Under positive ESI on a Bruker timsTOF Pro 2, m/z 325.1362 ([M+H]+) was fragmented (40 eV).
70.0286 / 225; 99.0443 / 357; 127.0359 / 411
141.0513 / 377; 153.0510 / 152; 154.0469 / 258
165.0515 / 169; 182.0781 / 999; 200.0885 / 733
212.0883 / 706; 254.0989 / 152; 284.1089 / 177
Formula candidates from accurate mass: C16H18F2N2O3 (+1.2 ppm), C14H23F2O4P (-3.9 ppm), C15H23ClF2O3 (-4.5 ppm), C9H21FN8S2 (-7.8 ppm); 49 CHNOPSFCl formulas within 10 ppm. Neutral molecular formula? C16H18F2N2O3. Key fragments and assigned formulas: 212.0883 C11H12F2NO+, 200.0885 C10H12F2NO+, 182.0781 C10H10F2N+. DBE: 8. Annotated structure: CC(=O)N1CC(C(=O)N2CCOC(c3ccc(F)c(F)c3)C2)C1.
